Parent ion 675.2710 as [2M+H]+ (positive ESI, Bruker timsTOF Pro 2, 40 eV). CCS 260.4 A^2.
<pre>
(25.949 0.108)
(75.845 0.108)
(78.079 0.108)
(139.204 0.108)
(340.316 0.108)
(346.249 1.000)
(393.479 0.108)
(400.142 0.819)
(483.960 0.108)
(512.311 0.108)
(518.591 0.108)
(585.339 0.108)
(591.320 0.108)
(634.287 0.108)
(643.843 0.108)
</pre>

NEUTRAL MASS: 337.1306
FORMULA: C15H20ClN5O2
SMILES: CCc1n[nH]c(C(=O)NC2CCCC2Oc2cnn(C)c2)c1Cl
NAME: 4-chloro-3-ethyl-N-[(1S,2R)-2-[(1-methyl-1H-pyrazol-4-yl)oxy]cyclopentyl]-1H-pyrazole-5-carboxamide
